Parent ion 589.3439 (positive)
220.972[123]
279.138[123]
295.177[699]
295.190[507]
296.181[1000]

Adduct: [2M+H]+
Neutral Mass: 294.1692
Formula: C14H22N4O3
Fragments: 295.177 C14H23N4O3+
Instrument: Bruker timsTOF Pro 2
Collision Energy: 20 eV
Ccs: 240.5
